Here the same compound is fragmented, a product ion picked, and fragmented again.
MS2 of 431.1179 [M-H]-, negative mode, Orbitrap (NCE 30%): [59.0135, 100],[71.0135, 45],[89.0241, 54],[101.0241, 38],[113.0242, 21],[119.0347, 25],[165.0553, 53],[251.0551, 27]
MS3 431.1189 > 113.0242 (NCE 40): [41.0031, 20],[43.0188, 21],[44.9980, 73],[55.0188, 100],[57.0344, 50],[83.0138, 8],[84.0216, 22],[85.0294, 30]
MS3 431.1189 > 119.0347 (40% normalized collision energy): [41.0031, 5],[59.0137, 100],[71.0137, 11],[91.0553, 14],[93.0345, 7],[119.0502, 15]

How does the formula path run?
C18H23O12- -(C13H18O9)-> C5H5O3-
C18H23O12- -(C14H16O8)-> C4H7O4-
formula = C18H24O12
class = Terpene glycosides
np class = Terpenoids; Monoterpenoids
smiles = CC(=O)OCC1=CC(O)C2C(C(=O)O)=COC(OC3OC(CO)C(O)C(O)C3O)C12
name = Asperulosidic acid
